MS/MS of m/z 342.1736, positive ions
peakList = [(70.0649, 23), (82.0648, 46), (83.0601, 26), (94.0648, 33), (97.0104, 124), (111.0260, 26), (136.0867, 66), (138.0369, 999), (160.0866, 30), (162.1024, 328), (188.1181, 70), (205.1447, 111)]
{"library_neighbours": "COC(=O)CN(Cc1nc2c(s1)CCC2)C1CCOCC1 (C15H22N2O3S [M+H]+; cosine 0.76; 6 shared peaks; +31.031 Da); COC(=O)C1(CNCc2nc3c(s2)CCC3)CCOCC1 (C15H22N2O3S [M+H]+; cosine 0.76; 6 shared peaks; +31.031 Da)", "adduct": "[M+H]+", "formula": "C18H23N5S", "fragments": "205.1447 C11H17N4+; 188.1181 C11H14N3+; 162.1024 C9H12N3+; 160.0866 C9H10N3+; 138.0369 C7H8NS+; 136.0867 C7H10N3+; 82.0648 C5H8N+", "rdbe": "10", "smiles": "c1cc(N2CCN(Cc3nc4c(s3)CCC4)CC2)nnc1C1CC1", "instrument": "Orbitrap ID-X", "collision_energy": "NCE 60%"}
